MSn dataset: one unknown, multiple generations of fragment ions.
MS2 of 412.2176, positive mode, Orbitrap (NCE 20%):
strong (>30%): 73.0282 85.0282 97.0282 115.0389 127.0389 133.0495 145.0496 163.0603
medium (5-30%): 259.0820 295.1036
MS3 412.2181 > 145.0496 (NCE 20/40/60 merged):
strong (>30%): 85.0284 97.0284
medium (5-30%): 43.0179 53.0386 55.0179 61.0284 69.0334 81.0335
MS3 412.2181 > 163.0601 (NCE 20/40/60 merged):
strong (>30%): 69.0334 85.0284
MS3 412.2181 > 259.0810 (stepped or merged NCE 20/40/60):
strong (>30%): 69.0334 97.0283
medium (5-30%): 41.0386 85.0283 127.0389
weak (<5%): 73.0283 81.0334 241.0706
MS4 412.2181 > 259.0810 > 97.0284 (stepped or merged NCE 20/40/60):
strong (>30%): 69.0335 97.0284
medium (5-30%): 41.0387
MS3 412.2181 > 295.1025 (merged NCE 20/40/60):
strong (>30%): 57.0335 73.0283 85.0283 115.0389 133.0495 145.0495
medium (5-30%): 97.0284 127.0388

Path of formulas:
C17H34NO10+ -(C11H25NO6)-> C6H9O4+
C17H34NO10+ -(C11H23NO5)-> C6H11O5+
C17H34NO10+ -(C6H19NO3)-> C11H15O7+ -(C6H10O5)-> C5H5O2+
C17H34NO10+ -(C6H15NO)-> C11H19O9+
{"adduct": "[M+NH4]+", "formula": "C17H30O10", "class": "Fatty Acyls / Fatty acyl glycosides", "smiles": "CCC=CCCOC1OC(COC2OCC(O)C(O)C2O)C(O)C(O)C1O", "name": "(Z)-3-Hexenylvicianoside"}
